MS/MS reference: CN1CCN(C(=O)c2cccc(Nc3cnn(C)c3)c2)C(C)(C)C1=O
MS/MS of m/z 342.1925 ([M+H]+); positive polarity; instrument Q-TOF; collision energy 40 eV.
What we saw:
131.0610 | 65; 145.0768 | 195; 155.0612 | 521; 157.0643 | 209; 171.0800 | 77; 172.0878 | 984; 200.0828 | 629; 257.1410 | 1000
Ion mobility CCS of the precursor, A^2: 184.6
